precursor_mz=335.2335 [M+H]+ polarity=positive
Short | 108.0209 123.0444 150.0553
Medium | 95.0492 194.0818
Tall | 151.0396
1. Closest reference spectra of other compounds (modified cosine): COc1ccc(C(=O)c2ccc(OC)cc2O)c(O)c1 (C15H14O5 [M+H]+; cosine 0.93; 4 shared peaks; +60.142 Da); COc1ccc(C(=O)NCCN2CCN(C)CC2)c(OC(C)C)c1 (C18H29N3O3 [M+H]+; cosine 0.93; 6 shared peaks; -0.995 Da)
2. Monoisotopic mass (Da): 334.2256
3. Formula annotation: C19H30N2O3
4. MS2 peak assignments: 194.0818 C10H12NO3+; 151.0396 C8H7O3+; 150.0553 C8H8NO2+; 123.0444 C7H7O2+; 95.0492 C6H7O+
5. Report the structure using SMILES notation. COc1ccc(C(=O)NCCN2CCCCC2C)c(OC(C)C)c1
6. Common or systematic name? 4-methoxy-N-[2-(2-methylpiperidin-1-yl)ethyl]-2-(propan-2-yloxy)benzamide
7. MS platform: Bruker timsTOF Pro 2
8. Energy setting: 60 eV
9. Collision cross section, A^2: 185.4
